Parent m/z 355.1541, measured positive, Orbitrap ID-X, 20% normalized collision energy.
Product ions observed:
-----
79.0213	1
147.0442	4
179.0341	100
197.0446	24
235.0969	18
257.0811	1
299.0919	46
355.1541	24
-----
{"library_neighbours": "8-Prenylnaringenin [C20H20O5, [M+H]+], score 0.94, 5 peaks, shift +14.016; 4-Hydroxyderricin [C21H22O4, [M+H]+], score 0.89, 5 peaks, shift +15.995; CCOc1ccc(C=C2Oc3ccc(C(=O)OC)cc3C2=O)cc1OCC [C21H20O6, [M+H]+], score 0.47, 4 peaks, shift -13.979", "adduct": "[M+H]+", "candidate_formulas": "C21H22O5 (+0.3 ppm), C22H18N4O (-3.5 ppm), C14H24F6OS (+4.6 ppm), C16H23ClF4N2 (-5.0 ppm); 33 CHNOPSFCl formulas within 5 ppm", "formula": "C21H22O5", "neutral_losses": "C4H8 (butene) to 299.0919", "np_class": "Shikimates and Phenylpropanoids / Flavonoids / Flavanones", "smiles": "c1(CC=C(C)C)c(O)cc(OC)c2c1OC(c1ccc(O)cc1)CC2=O", "name": "Isoxanthohumol(Sophora)", "main_family": "Cannabaceae"}
